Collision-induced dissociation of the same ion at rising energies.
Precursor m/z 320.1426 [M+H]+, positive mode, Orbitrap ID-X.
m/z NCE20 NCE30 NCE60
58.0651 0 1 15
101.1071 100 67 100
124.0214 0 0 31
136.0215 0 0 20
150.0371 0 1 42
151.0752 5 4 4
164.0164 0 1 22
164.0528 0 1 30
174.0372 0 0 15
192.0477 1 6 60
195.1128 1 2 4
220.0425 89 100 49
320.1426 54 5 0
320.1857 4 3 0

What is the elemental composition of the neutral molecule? C16H21N3O2S
SMILES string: CN1CCN(C(=O)CC2CSc3ccccc3NC2=O)CC1
